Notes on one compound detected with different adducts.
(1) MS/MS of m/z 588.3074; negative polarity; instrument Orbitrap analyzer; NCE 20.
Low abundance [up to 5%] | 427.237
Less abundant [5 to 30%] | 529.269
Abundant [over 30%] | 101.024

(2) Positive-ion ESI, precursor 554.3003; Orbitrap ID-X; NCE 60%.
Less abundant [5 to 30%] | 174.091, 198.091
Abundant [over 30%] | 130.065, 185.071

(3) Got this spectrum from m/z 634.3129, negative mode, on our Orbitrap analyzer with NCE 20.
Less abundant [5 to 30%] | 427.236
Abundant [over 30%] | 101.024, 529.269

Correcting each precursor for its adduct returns 589.3147 from 588.3074 as [M-H]-, 589.3142 from 554.3003 as [M+H-2H2O]+, 589.3147 from 634.3129 as [M+HCOO]-.
1. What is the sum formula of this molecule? C34H43N3O6
2. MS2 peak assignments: from the [M+H-2H2O]+ precursor, 185.071 C11H9N2O+, 130.065 C9H8N+
3. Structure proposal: CC(=O)NC1CC(=O)C23C(=O)NC(Cc4c[nH]c5ccccc45)C2C(C)=C(C)C(O)C3C=CCC(C)C=C(C)C(O)C1O
